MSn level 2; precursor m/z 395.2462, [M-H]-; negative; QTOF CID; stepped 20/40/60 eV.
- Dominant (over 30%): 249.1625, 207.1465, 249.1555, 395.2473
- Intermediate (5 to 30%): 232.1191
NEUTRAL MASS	396.2525
CANDIDATE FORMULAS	C23H32N4O2 (+2.4 ppm), C15H37ClN8S (-4.0 ppm), C18H33ClN8 (+4.6 ppm), C19H28N10 (+9.2 ppm), C23H37FO2S (+9.2 ppm); 44 CHNOPSFCl formulas within 10 ppm
FORMULA	C23H32N4O2
FRAGMENTS	249.1625 C14H21N2O2-
SMILES	O=C1CCC(C(=O)NCC2CCCCN2C2CC2)C(c2ccncc2)N1C1CC1
